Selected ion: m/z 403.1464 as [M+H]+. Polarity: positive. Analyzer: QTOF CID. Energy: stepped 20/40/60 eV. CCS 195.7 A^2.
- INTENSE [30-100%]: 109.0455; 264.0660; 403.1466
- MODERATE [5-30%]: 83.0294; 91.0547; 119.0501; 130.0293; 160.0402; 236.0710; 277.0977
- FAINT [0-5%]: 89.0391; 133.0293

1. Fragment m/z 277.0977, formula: C17H13N2O2+
2. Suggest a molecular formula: C24H19FN2O3
3. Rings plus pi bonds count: 16
4. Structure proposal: CN(Cc1cccc(F)c1)C(=O)c1cccc(CN2C(=O)c3ccccc3C2=O)c1
